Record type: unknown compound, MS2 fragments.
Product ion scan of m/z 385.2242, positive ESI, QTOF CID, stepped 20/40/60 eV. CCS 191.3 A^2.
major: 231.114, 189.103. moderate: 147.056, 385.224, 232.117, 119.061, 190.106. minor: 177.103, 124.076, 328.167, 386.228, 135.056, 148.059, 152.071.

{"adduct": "[M+H]+", "formula": "C21H28N4O3", "smiles": "CCCn1c(=O)n(CCC(=O)N2CCCC2C(=O)NC2CC2)c2ccccc21"}
